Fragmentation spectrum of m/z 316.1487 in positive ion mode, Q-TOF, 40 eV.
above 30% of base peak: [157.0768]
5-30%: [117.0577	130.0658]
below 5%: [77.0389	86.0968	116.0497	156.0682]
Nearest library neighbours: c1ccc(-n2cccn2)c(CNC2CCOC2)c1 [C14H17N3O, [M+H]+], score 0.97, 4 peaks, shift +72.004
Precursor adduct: [M+H]+
Empirical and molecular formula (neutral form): C17H21N3OS
Can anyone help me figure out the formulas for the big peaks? 157.0768 C10H9N2+
Putative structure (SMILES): O=C(CSCc1ccn(-c2ccccc2)n1)N1CCCCC1
